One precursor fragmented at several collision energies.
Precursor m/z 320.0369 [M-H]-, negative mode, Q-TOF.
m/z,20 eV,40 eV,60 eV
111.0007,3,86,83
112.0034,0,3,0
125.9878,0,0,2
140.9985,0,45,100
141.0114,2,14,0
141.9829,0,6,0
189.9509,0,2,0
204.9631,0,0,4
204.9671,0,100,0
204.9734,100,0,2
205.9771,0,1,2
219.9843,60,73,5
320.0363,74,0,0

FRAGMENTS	219.9843 C7H7ClNO3S-; 204.9734 C7H6ClO3S-; 141.0114 C7H6ClO-; 111.0007 C6H4Cl-
FORMULA	C12H16ClNO5S
SMILES	S(=O)(=O)(NC(CCC)C(=O)O)c1ccc(OC)c(Cl)c1
NAME	2-(3-chloro-4-methoxybenzenesulfonamido)pentanoic acid
